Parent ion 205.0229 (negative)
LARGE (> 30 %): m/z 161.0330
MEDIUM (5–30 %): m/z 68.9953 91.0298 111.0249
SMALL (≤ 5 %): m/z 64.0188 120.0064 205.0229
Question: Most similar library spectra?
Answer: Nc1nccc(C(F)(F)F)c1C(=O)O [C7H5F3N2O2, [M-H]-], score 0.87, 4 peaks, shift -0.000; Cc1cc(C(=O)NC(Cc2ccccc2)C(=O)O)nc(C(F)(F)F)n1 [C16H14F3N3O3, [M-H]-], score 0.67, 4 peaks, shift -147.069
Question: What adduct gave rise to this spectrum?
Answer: [M-H]-
Question: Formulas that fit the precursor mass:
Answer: C7H5F3N2O2 (-0.7 ppm), C12H8ClF (+1.6 ppm), C5H10N4OS2 (+2.8 ppm), C9H9ClF2O (-4.0 ppm); 6 CHNOPSFCl formulas within 5 ppm
Question: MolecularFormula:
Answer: C7H5F3N2O2
Question: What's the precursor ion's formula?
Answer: C7H4F3N2O2-
Question: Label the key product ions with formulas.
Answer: 161.0330 C6H4F3N2-; 91.0298 C5H3N2-; 68.9953 CF3-
Question: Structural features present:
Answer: carboxylic acid, pyrimidine, trifluoromethyl
Question: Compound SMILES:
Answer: Cc1cc(C(=O)O)nc(C(F)(F)F)n1
Question: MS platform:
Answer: Orbitrap ID-X
Question: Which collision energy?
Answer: 20% (normalized)
